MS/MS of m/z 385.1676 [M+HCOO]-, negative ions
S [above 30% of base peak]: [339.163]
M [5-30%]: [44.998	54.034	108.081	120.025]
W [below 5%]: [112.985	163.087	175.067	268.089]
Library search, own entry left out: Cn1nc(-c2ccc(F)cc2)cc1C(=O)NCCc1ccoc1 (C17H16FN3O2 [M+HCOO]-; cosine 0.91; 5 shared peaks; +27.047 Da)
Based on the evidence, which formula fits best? C19H21FN4O
Best-matching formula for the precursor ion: C20H22FN4O3-
Identify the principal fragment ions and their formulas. 339.163 C19H20FN4O-; 108.081 C7H10N-; 54.034 C3H4N-
Which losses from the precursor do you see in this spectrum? CH2O2 (formic acid from the adduct) to 339.163
Which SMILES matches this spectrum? O=C(NCC#CCN1CCCC1)c1cc(-c2ccc(F)cc2)nn1C
MS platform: Orbitrap ID-X
Energy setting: NCE 15/20/60 merged
